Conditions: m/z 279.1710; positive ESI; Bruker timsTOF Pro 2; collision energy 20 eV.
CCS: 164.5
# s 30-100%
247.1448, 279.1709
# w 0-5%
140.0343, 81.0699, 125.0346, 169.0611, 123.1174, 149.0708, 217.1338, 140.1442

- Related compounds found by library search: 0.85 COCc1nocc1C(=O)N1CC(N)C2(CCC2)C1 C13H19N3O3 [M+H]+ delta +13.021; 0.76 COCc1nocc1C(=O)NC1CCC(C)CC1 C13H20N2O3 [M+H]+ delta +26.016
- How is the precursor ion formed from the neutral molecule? [M+H]+
- Possible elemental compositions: C15H22N2O3 (+2.4 ppm), C13H24F2N2S (+3.2 ppm), C15H22F4 (-7.3 ppm); 13 CHNOPSFCl formulas within 10 ppm
- Predicted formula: C15H22N2O3
- Annotate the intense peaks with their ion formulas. 247.1448 C14H19N2O2+
- Substructure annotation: amide; methoxy; pyrrolidine
- Please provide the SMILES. COCc1nocc1C(=O)N1CCCC1C1CCCC1
